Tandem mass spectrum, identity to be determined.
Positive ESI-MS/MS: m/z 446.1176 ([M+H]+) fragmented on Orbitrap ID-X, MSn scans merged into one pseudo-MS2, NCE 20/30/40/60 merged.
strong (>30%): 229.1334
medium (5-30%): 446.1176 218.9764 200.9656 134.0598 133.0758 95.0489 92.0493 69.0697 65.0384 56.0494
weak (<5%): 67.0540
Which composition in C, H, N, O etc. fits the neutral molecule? C20H24BrN5O2
Annotated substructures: amide, benzene ring, pyrazole, aryl bromide
Write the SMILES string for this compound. CC(=NNC(=O)c1nn(C)c(C)c1Br)c1ccc(NC(=O)C2CCCC2)cc1
Identity: N-(4-{N-[(4-bromo-1,5-dimethyl-1H-pyrazol-3-yl)carbonyl]ethanehydrazonoyl}phenyl)cyclopentanecarboxamide
